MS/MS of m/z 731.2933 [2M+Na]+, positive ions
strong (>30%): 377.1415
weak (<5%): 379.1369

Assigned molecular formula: C19H22N4OS
Precursor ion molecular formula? C38H44N8NaO2S2+
What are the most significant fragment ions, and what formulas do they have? 377.1415 C19H22N4NaOS+
MS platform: Bruker timsTOF Pro 2
CE: 60 eV
Collision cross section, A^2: 269.0
